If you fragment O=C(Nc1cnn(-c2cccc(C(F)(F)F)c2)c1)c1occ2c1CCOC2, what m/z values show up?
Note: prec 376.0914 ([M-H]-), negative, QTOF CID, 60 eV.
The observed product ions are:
93.035 [18] = C6H5O-, 108.020 [6] = C4H2N3O-, 131.061 [6], 139.030 [6] = C9H3N2-, 145.028 [4], 160.038 [16], 169.021 [6] = C10H2FN2-, 170.022 [24], 177.028 [5], 184.038 [100], 209.033 [19] = C10H4F3N2-, 209.052 [4], 225.028 [20], 248.056 [4], 274.061 [4] = C16H8N3O2-, 276.075 [10] = C14H9F3N3-
CCS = 191.2
